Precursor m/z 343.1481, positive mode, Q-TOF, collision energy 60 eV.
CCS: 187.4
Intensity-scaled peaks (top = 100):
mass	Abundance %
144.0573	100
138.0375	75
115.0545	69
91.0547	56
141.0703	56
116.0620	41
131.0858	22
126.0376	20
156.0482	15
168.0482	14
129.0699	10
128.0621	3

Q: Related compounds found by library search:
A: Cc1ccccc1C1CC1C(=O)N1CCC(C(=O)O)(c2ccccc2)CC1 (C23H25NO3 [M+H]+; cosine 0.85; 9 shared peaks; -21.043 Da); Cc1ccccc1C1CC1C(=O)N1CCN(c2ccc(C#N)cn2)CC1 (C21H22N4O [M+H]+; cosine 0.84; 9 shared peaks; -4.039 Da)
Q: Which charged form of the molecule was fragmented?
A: [M+H]+
Q: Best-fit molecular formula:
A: C19H22N2O2S
Q: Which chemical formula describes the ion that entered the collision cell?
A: C19H23N2O2S+
Q: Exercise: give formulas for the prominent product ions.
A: 144.0573 C10H8O+; 141.0703 C11H9+; 138.0375 C7H8NS+; 115.0545 C9H7+; 91.0547 C7H7+
Q: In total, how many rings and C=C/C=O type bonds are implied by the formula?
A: 10
Q: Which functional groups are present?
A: amide; benzene ring; thiazole
Q: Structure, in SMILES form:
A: CC1(c2ccccc2)CC1C(=O)NCCc1nc2c(s1)COCC2
